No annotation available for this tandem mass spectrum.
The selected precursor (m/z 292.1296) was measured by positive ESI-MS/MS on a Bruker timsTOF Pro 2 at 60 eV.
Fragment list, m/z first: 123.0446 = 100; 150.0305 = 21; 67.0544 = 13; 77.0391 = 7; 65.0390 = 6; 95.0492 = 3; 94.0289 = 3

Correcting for [M+H]+, the parent compound comes out at 292.1296 - 1.0073 = 291.1223 Da.
10 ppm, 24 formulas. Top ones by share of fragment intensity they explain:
C14H17N3O4 +1.4 ppm, 100%
C11H18FN3O5 -2.5 ppm, 100%
C12H22NO5P -4.2 ppm, 100%
Fragment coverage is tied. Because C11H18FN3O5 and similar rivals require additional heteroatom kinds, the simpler C14H17N3O4 is chosen (+1.4 ppm; RDBE 8).
Interpretation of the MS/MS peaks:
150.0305 C6H4N3O2+, loss of C8H14O2
123.0446 C7H7O2+, loss of C7H11N3O2
77.0391 C6H5+, loss of C8H13N3O4
67.0544 C5H7+, loss of C9H11N3O4
65.0390 C5H5+, loss of C9H13N3O4
Parts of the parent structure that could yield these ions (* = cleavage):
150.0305 *C(=O)Nc1nn(C)cc1C(*)=O
123.0446 *C(=O)c1oc(C)cc1C
Result: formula C14H17N3O4, SMILES CCOC(=O)c1cn(C)nc1NC(=O)c1oc(C)cc1C
